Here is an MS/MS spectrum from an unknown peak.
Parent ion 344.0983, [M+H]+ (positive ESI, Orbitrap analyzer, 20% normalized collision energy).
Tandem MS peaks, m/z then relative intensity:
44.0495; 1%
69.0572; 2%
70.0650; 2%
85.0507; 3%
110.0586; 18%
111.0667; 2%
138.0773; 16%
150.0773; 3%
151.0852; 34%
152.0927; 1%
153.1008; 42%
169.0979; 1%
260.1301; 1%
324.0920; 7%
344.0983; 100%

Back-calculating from [M+H]+, 344.0983 - 1.0073 yields a neutral mass of 343.0910 Da.
Mass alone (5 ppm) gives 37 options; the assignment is C13H15F2N5O2S, error -1.2 ppm, RDBE 8.
The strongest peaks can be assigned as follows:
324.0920 C13H15FN5O2S+, loss of hydrogen fluoride (FH)
153.1008 C6H11N5+, loss of C7H5F2O2S
151.0852 C6H9N5+, loss of C7H7F2O2S
150.0773 C6H8N5+, loss of C7H8F2O2S
138.0773 C5H8N5+, loss of C8H8F2O2S
110.0586 C4H6N4+, loss of C9H10F2NO2S
Substructures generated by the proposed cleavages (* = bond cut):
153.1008 *N1CCN(c2ncn[nH]2)CC1
151.0852 *N1CCN(c2ncn[nH]2)CC1
150.0773 *N1CCN(c2ncn[nH]2)CC1
Note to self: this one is O=S(=O)(c1cccc(C(F)F)c1)N1CCN(c2ncn[nH]2)CC1, C13H15F2N5O2S.
